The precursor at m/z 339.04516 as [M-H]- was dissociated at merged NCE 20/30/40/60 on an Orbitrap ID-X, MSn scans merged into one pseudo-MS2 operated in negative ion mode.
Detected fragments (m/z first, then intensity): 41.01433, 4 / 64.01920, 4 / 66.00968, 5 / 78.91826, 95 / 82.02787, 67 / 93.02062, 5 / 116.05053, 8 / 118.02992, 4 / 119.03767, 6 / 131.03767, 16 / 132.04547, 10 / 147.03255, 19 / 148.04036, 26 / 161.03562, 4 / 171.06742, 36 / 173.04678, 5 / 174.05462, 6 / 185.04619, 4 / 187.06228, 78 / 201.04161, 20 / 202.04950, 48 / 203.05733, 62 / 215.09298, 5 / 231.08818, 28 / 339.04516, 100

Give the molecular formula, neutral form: C13H17BrN4O2
Which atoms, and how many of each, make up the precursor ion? C13H16BrN4O2-
Product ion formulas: 231.08818 C11H11N4O2-; 215.09298 C11H11N4O-; 82.02787 C2H2N4-; 78.91826 Br-; 66.00968 C2N3-
Motif-indicating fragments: 78.91826 = bromide
Elucidated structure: CCOc1cc(CNc2ncn[nH]2)cc(Br)c1OCC
